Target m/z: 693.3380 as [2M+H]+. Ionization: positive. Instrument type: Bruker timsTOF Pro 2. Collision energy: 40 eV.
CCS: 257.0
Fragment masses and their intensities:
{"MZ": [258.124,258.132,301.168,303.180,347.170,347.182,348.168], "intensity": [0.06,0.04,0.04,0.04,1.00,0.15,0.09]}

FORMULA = C17H22N4O4
GROUPS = carboxylic acid, amide, tertiary amine, benzene ring, morpholine, pyrazole
SMILES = Cc1ccc2[nH]nc(C(=O)N3CCOC(CN(C)CC(=O)O)C3)c2c1
